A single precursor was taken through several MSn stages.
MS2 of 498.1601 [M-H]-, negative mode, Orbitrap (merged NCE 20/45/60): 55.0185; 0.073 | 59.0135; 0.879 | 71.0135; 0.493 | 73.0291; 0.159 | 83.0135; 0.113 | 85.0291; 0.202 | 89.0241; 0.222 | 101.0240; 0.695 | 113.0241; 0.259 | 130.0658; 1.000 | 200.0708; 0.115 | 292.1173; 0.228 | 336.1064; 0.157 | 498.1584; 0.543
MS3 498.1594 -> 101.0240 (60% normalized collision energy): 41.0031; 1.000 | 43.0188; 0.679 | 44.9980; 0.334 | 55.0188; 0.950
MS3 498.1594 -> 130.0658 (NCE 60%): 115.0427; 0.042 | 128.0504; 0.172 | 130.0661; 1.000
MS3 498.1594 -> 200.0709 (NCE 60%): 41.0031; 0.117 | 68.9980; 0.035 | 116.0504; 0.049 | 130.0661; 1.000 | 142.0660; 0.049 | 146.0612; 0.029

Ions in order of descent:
C22H28NO12- -(C18H23NO9)-> C4H5O3-
C22H28NO12- -(C13H20O12)-> C9H8N-
C22H28NO12- -(C10H18O10)-> C12H10NO2-
{"formula": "C22H29NO12", "smiles": "O=C(O)Cc1cn(C2OC(CO)C(O)C(O)C2OC2OC(CO)C(O)C(O)C2O)c2ccccc12"}
